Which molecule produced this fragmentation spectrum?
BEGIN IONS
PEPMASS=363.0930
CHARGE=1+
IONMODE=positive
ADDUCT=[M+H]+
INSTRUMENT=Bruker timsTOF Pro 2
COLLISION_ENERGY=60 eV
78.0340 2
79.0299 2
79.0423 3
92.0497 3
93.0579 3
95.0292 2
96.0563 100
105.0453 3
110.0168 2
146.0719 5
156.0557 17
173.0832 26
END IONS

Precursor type [M+H]+; M(neutral) = 363.0930 - 1.0073 = 362.0857 Da.
130 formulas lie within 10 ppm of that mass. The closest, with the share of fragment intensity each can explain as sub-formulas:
C16H13ClF2N6 -0.3 ppm, 100%
C24H11FN2O +0.5 ppm, 100%
C16H12F6N2O +0.9 ppm, 100%
C16H15FN4O3S +2.3 ppm, 100%
Same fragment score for C16H15FN4O3S and C16H13ClF2N6; reported formula C16H15FN4O3S (error +2.3 ppm, RDBE 11).
The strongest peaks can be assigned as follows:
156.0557 C9H6N3+, loss of C7H10FNO3S
92.0497 C6H6N+, loss of C10H10FN3O3S
Cleaved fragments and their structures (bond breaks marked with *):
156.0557 *c1ccnn1Cc1ccccn1
92.0497 *Cc1ccccn1
These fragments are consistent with 4-fluoro-3-methoxy-N-{1-[(pyridin-2-yl)methyl]-1H-pyrazol-5-yl}benzene-1-sulfonamide, C16H15FN4O3S (COc1cc(S(=O)(=O)Nc2ccnn2Cc2ccccn2)ccc1F).
